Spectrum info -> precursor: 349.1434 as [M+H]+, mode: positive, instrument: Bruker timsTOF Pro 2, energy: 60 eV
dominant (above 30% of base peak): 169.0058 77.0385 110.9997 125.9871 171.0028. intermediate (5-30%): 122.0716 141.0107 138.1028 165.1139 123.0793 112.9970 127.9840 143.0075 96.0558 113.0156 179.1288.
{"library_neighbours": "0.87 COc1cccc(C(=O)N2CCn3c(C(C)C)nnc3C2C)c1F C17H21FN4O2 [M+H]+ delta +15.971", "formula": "C17H21ClN4O2", "precursor_ion": "C17H22ClN4O2+", "smiles": "COc1ccc(C(=O)N2CCn3c(C(C)C)nnc3C2C)cc1Cl"}
